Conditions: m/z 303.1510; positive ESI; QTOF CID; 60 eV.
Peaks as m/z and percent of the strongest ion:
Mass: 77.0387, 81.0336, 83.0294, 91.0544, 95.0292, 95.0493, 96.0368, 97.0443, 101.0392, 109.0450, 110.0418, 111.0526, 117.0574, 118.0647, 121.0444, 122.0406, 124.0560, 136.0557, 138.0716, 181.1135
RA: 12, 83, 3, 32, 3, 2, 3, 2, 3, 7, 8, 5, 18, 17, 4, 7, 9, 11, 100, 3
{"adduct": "[M+H]+", "candidate_formulas": "C17H19FN2O2 (+2.2 ppm), C7H20F2N8OS (-3.8 ppm), C14H23FN2O2S (-8.9 ppm); 30 CHNOPSFCl formulas within 10 ppm", "formula": "C17H19FN2O2", "fragments": "138.0716 C8H9FN+; 118.0647 C8H8N+; 117.0574 C8H7N+; 81.0336 C5H5O+; 77.0387 C6H5+", "diagnostic_ions": "109.0450 = fluorobenzyl, 77.0387 = phenyl", "groups": "amide; aniline nitrogen; benzene ring; piperazine; furan; aryl fluoride", "smiles": "O=C(CCc1ccco1)N1CCN(c2ccccc2F)CC1"}
